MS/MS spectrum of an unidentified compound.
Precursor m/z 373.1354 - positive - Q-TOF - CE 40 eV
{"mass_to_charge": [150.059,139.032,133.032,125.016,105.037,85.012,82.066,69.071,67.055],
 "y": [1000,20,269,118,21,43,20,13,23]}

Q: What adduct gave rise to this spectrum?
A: [M+H]+
Q: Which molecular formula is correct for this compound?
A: C17H25ClN2O3S
Q: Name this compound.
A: 1-[2-(4-chlorophenyl)-3-methylbutyl]-3-[(1,1-dioxo-1lambda6-thiolan-2-yl)methyl]urea
Q: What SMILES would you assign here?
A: CC(C)C(CNC(=O)NCC1CCCS1(=O)=O)c1ccc(Cl)cc1
